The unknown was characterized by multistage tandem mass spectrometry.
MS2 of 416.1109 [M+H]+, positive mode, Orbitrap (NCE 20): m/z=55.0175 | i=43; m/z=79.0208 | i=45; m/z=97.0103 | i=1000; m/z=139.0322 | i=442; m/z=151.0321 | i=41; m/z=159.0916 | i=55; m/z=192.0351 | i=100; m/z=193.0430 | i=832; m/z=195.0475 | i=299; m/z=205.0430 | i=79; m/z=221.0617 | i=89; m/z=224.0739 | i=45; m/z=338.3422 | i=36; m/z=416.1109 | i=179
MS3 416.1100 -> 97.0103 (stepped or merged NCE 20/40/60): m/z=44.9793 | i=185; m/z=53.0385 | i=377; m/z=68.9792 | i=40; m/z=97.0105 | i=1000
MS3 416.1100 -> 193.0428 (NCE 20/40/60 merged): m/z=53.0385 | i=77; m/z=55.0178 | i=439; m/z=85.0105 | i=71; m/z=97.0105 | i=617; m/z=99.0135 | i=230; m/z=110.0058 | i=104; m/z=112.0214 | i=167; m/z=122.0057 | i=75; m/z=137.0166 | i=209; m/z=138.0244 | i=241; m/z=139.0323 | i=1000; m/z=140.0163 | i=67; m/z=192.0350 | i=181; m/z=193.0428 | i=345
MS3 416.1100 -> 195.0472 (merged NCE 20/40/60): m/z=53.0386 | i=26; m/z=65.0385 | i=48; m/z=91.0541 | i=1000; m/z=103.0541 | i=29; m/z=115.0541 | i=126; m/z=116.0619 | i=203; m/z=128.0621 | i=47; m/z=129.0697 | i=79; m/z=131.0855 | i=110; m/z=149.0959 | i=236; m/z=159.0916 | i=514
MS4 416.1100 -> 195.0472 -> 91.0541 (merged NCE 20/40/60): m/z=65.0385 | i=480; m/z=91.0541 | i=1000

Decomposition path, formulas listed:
C20H22N3O3S2+ -(C15H17N3O3S)-> C5H5S+
C20H22N3O3S2+ -(C11H13NO2S)-> C9H9N2OS+
C20H22N3O3S2+ -(C10H11N3OS)-> C10H11O2S+ -(C3H4O2S)-> C7H7+
- Composition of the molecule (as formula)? C20H21N3O3S2
- Give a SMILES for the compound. c1ccc(Cc2noc(C3CN(S(=O)(=O)c4ccc5c(c4)CCCC5)C3)n2)s1
